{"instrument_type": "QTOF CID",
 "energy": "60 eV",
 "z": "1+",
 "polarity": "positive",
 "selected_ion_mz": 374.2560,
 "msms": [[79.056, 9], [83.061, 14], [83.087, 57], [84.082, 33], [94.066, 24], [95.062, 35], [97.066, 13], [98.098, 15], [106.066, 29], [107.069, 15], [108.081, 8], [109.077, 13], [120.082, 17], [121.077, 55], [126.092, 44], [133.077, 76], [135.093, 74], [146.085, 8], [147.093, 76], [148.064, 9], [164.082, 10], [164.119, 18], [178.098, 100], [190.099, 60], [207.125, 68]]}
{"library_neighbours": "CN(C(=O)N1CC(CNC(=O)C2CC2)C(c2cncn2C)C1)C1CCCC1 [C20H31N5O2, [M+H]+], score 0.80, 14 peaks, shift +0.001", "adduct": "[M+H]+", "neutral_mass": "373.2478", "formula": "C20H31N5O2", "diagnostic_ions": "84.082 = tetrahydropyridinium (piperidine type)", "groups": "amide, urea, piperidine, pyrrolidine, imidazole", "smiles": "CC1CCN(C(=O)N2CC(CNC(=O)C3CC3)C(c3cncn3C)C2)CC1"}
